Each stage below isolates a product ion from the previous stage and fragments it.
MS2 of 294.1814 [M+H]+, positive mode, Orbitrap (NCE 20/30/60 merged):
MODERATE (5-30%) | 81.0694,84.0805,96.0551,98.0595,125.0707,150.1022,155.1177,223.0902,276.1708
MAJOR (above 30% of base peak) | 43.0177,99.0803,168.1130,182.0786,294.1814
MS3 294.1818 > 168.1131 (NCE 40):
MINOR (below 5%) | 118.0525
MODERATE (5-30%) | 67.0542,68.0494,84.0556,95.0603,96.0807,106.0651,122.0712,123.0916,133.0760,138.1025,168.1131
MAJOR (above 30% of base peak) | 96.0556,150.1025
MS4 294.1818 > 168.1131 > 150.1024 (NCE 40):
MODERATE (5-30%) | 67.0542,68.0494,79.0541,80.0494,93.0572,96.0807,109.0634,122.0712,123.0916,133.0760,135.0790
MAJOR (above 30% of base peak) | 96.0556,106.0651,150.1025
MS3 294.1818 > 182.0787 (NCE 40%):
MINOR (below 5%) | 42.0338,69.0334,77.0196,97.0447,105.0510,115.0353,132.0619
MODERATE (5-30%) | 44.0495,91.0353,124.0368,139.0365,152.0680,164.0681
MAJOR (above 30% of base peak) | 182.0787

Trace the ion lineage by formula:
C15H24N3O3+ -(C7H10O2)-> C8H14N3O+ -(H2O)-> C8H12N3+
Question: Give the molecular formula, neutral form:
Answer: C15H23N3O3
Question: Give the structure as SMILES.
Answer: CC1CC(C)C(C(=O)Nc2cc(C3CCCOC3)[nH]n2)O1
